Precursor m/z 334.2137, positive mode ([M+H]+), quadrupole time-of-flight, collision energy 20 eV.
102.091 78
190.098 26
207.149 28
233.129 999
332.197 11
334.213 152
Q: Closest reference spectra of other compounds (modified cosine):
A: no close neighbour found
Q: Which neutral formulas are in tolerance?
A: C17H32ClNO3 (-1.9 ppm), C18H27N3O3 (+3.5 ppm), C15H31N3O3S (-6.6 ppm), C23H27NO (-8.5 ppm); 18 CHNOPSFCl formulas within 10 ppm
Q: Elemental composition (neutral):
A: C18H27N3O3
Q: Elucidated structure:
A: COc1cccc(N2CCC(CNC(=O)NCC3CCCO3)C2)c1
